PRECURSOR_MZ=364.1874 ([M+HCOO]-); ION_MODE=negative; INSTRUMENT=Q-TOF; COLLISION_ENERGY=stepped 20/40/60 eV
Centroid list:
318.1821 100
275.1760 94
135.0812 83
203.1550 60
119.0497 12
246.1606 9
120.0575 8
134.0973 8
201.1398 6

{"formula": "C17H25N3O3", "smiles": "c1ccc(OC(C)C(=O)NC2CCN(C(N)=O)C2)cc1C(C)C"}
